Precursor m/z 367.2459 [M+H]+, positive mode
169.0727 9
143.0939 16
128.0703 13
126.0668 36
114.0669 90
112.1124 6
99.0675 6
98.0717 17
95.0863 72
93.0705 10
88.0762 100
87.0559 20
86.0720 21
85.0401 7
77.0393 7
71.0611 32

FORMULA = C17H30N6O3
FRAGMENTS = 114.0669 C4H8N3O+; 95.0863 C7H11+; 88.0762 C4H10NO+
GROUPS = tertiary amine; urea; morpholine
SMILES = CN(C)c1noc(CNC(=O)NCC2(N3CCOCC3)CCCCC2)n1
INSTRUMENT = Bruker timsTOF Pro 2
COLLISION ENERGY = 60 eV
CCS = 184.3
